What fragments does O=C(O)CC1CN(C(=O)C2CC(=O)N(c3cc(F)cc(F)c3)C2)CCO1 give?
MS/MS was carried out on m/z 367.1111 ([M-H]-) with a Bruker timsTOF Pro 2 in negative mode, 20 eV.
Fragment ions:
> 30 %: 222.0371 [C11H6F2NO2-] / 367.1109 [C17H17F2N2O5-]. 5–30 %: 142.0503 [C6H8NO3-] / 144.0663 [C6H10NO3-] / 182.0818 [C9H12NO3-] / 240.0475 / 323.1206 [C16H17F2N2O3-]. ≤ 5 %: 128.0323 [C6H4F2N-] / 194.0812 [C10H12NO3-].
